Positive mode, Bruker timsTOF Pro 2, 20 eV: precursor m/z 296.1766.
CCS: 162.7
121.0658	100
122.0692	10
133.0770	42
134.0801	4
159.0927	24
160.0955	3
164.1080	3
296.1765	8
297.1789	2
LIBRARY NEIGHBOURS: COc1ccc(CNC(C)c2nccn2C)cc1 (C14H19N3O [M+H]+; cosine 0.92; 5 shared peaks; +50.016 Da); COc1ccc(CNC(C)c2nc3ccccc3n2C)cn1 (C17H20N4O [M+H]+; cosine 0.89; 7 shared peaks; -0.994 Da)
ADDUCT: [M+H]+
FORMULA: C18H21N3O
SMILES: COc1ccc(CNC(C)c2nc3ccccc3n2C)cc1
